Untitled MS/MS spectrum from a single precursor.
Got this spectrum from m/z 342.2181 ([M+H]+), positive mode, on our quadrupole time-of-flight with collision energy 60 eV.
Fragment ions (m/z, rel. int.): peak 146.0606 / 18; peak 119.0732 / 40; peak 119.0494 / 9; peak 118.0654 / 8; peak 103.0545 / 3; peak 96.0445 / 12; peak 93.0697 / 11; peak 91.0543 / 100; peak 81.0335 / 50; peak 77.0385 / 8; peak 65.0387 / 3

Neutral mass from [M+H]+: 342.2181 - 1.0073 = 341.2108 Da.
Within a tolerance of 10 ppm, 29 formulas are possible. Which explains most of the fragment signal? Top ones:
C20H27N3O2 +1.5 ppm, 100%
C17H28FN3O3 -1.9 ppm, 93%
C18H32NO3P -3.4 ppm, 93%
C13H24FN9O +6.0 ppm, 100%
Tie-break: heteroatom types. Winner C20H27N3O2 (+1.5 ppm, RDBE 9); runner-up C13H24FN9O needs more element kinds.
Here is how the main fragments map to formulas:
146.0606 C9H8NO+, loss of C11H20N2O
119.0732 C8H9N+, loss of C12H19N2O2
119.0494 C8H7O+, loss of C12H21N3O
96.0445 C5H6NO+, loss of C15H22N2O
93.0697 C7H9+, loss of C13H19N3O2
91.0543 C7H7+, loss of C13H21N3O2; benzyl/tropylium
81.0335 C5H5O+, loss of C15H23N3O
These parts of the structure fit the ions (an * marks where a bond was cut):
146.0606 *Cc1ccc(CNC(*)=O)cc1
119.0732 *Cc1ccc(CN*)cc1
96.0445 *NCc1ccco1
81.0335 *Cc1ccco1
Compound: CC1CCN(Cc2ccc(CNC(=O)NCc3ccco3)cc2)CC1; Formula: C20H27N3O2
